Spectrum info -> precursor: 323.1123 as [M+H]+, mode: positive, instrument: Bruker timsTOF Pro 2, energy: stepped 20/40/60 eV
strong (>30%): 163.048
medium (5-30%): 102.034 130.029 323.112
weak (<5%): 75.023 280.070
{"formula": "C15H13F3N4O", "groups": "amide, nitrile, benzene ring, imidazole, trifluoromethyl", "smiles": "c1ccc(C(=O)N(C)Cc2nccn2CC(F)(F)F)cc1C#N"}
